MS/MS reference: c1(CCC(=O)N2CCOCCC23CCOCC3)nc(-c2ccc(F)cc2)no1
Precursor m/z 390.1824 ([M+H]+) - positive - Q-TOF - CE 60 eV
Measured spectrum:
67.054:5[C5H7+] 70.028:3[C3H4NO+] 70.065:12[C4H8N+] 75.023:5[C6H3+] 77.039:100[C6H5+] 79.054:82[C6H7+] 81.070:97[C6H9+] 91.054:66[C7H7+] 93.070:16[C7H9+] 95.029:19[C6H4F+] 98.060:68[C5H8NO+] 126.055:46[C6H8NO2+] 136.057:5 137.051:68[C7H6FN2+] 146.041:5 148.056:67 149.054:5 163.067:9[C9H8FN2+] 174.035:10[C10H5FNO+] 191.062:15[C10H8FN2O+]
Ion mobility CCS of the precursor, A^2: 191.6
